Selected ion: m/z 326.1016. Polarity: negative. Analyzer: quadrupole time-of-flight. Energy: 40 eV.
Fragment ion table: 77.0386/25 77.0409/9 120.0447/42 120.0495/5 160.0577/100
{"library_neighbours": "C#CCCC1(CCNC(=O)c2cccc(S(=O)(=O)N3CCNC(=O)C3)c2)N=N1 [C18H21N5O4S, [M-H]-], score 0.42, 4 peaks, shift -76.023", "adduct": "[M-H]-", "candidate_formulas": "C16H16F3NO3 (+2.0 ppm), C22H17NS (+2.2 ppm), C14H13N7O3 (+2.7 ppm), C13H18ClN5O3 (-2.9 ppm), C15H22NO3PS (+9.4 ppm); 54 CHNOPSFCl formulas within 10 ppm", "formula": "C16H16F3NO3", "fragments": "160.0577 C7H8F2NO-; 120.0447 C7H6NO-; 77.0386 C6H5-", "rdbe": "8", "smiles": "O=C(NCC(C(=O)O)c1ccc(F)cc1)C1CC2(C1)CC2(F)F"}
